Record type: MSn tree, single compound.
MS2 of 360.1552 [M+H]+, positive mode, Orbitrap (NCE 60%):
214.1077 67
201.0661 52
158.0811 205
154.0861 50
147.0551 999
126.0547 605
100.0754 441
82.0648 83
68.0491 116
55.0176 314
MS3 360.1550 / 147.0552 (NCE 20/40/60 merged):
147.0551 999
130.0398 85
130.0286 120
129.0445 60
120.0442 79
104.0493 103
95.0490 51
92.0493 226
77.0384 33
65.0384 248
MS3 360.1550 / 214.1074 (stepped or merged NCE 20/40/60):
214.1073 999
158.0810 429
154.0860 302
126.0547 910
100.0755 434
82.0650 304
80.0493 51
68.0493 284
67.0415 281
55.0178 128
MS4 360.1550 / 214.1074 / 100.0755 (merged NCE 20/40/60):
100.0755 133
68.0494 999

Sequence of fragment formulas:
C18H22N3O5+, minus C10H15NO4 gives C8H7N2O+
C18H22N3O5+, minus C8H6N2O gives C10H16NO4+, minus C5H6O3 gives C5H10NO+
FORMULA	C18H21N3O5
SMILES	COC(=O)C1CC(OC)CN1C(=O)CCn1cnc2ccccc2c1=O
